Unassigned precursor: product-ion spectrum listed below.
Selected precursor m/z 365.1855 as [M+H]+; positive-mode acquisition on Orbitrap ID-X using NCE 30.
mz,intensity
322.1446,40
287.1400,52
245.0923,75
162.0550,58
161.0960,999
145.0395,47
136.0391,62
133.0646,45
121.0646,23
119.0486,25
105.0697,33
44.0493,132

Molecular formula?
C22H24N2O3
Output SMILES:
COc1ccccc1C1(CNC(=O)C2CN(C)C(=O)c3ccccc32)CC1
